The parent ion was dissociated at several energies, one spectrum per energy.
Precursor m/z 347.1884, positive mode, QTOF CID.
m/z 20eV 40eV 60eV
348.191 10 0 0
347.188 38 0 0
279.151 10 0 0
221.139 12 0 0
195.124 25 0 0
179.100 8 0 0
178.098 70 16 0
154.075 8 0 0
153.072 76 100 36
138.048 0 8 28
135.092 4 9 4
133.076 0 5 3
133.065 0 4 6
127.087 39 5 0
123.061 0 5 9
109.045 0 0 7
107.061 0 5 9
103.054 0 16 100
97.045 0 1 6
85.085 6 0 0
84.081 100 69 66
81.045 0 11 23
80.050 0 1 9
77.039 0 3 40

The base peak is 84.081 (C5H10N+) when the collision energy is low and 103.054 (C8H7+) when it is high.
ADDUCT	[M+H]+
FRAGMENTS	221.139 C11H17N4O+; 195.124 C9H15N4O+; 178.098 C9H12N3O+; 153.072 C9H10FO+; 127.087 C6H11N2O+; 103.054 C8H7+; 84.081 C5H10N+; 81.045 C4H5N2+
FORMULA	C18H23FN4O2
SMILES	c1(OC)cccc(F)c1C(C)NC(=O)N1CCCCC1c1cn[nH]c1
